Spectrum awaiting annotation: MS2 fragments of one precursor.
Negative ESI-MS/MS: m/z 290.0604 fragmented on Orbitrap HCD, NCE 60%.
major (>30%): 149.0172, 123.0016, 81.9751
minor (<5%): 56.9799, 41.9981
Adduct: [M-H]-
Chemical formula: C13H13N3O3S
Which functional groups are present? carboxylic acid, amide, pyridine, pyrrolidine
Report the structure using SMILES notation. Cc1nsc2ncc(C(=O)N3CCC(C(=O)O)C3)cc12
